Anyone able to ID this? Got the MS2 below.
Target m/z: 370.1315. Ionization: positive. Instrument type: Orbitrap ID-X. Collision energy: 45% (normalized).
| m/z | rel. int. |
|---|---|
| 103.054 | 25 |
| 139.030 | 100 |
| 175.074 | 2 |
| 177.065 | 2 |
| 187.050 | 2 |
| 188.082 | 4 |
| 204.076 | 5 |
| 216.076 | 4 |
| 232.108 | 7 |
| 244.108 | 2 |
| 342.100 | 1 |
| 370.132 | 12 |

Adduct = [M+H]+
Precursor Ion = C20H21ClN3O2+
Formula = C20H20ClN3O2
Rdbe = 12
Groups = aniline nitrogen; benzene ring; aryl chloride
Smiles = c1cc(CCNc2nccn(-c3ccccc3OCC)c2=O)ccc1Cl
